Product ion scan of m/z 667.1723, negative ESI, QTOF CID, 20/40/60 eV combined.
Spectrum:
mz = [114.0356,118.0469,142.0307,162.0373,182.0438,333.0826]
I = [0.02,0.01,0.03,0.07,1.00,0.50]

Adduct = [2M-H]-
Neutral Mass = 334.0889
Formula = C12H13F3N4O4
Fragments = 182.0438 C6H7F3NO2-, 162.0373 C6H6F2NO2-, 142.0307 C6H5FNO2-
Name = (3S,4S)-1-[(6-methoxypyrimidin-4-yl)carbamoyl]-4-(trifluoromethyl)pyrrolidine-3-carboxylic acid
Smiles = C(F)(F)(F)C1CN(C(=O)Nc2cc(OC)ncn2)CC1C(=O)O
